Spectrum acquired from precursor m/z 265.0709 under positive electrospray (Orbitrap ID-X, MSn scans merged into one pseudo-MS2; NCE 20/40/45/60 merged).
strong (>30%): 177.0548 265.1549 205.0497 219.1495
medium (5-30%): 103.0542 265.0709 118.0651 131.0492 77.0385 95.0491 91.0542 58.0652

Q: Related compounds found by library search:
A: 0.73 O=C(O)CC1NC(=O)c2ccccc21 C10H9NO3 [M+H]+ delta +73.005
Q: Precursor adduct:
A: [M+H]+
Q: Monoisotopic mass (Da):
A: 264.0634
Q: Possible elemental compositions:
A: C13H12O6 (+0.9 ppm), C11H12ClF3N2 (-1.8 ppm), C9H16F4S2 (+2.5 ppm), C8H15F3O4S (-2.6 ppm), C7H13FN6S2 (+3.4 ppm); 14 CHNOPSFCl formulas within 5 ppm
Q: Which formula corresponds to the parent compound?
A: C13H12O6
Q: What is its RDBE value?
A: 8
Q: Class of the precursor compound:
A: 1-benzopyrans
Q: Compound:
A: Penialidin F
Q: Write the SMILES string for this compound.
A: CC1(O)Cc2oc3cc(O)c(O)cc3c(=O)c2CO1
